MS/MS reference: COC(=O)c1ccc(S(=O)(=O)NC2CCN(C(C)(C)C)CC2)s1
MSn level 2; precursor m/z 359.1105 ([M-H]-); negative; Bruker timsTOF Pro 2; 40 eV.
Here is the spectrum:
data:
  63.963: 2
  95.991: 30
  139.980: 8
  141.001: 60
  155.004: 100
  295.150: 5
  359.112: 12
